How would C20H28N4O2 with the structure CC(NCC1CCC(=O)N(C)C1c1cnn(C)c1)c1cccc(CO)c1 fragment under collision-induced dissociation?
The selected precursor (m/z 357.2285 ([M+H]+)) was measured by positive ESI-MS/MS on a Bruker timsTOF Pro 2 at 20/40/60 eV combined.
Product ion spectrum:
95.0606,24% C5H7N2+
115.0556,20% C9H7+
117.0709,24% C9H9+
121.0767,26% C7H9N2+
135.0807,100% C9H11O+
135.0999,25%
160.0861,36%
164.1079,54% C10H14NO+
186.0456,3%
194.1301,100% C10H16N3O+
206.1271,36%
273.1335,2%
326.1915,3% C19H24N3O2+
